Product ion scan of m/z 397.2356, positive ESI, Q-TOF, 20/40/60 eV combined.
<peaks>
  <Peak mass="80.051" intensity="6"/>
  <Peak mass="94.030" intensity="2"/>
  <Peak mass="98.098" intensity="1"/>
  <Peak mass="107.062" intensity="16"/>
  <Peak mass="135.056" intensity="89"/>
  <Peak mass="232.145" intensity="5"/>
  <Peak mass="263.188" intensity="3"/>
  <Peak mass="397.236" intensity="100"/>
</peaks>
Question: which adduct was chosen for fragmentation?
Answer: [M+H]+
Question: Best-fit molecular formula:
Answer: C21H28N6O2
Question: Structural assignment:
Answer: Cc1ncc(C(=O)N2CCCC(N(C)C(=O)c3cnc(C)nc3C)CC2)c(C)n1
